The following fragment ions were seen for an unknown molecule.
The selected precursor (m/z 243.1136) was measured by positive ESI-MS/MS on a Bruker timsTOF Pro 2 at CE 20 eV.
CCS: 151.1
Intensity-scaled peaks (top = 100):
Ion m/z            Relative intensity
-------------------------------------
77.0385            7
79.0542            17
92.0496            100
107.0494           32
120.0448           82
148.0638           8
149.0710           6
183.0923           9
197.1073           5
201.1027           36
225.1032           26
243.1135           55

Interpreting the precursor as [M+H-H2O]+ gives M = 243.1136 + 17.0033, i.e. 260.1169 Da.
How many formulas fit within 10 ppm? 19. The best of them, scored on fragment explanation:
C11H17FN2O4 -1.3 ppm, 98%
C14H16N2O3 +3.1 ppm, 100%
C8H17N6O2P +7.0 ppm, 98%
C7H13FN8O2 +9.0 ppm, 91%
C14H16N2O3 is favoured by the fragmentation data (+3.1 ppm; RDBE 8).
Subformula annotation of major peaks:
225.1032 C14H13N2O+, loss of water (H2O)
201.1027 C12H13N2O+, loss of C2H2O
183.0923 C12H11N2+, loss of C2H4O2
120.0448 C7H6NO+, loss of C7H9NO
107.0494 C7H7O+, loss of C7H8N2O
92.0496 C6H6N+, loss of C8H9NO2
79.0542 C6H7+, loss of C8H8N2O2
Candidate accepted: Cc1ccnc(C(=O)NC2CC2C2CC2C(=O)O)c1, C14H16N2O3.
